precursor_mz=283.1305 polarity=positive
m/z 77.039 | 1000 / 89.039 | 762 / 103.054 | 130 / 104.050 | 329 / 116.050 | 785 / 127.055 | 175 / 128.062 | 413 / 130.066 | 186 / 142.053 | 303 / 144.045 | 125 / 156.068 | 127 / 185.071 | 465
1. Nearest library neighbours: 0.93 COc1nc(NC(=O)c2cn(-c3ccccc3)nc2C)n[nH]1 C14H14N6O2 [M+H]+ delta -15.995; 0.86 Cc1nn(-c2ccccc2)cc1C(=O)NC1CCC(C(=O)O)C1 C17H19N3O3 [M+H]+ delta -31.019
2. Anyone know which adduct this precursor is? [M+H]+
3. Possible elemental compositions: C12H23ClO5 (-0.6 ppm), C14H14N6O (+1.1 ppm), C10H19FN2O6 (+1.8 ppm), C16H20F2S (-7.6 ppm), C16H23ClS (+8.2 ppm); 26 CHNOPSFCl formulas within 10 ppm
4. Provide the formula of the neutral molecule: C14H14N6O
5. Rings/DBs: 11
6. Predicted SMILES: Cc1nn(-c2ccccc2)cc1C(=O)Nc1nncn1C
7. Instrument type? Bruker timsTOF Pro 2
8. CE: 60 eV
9. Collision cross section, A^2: 168.6
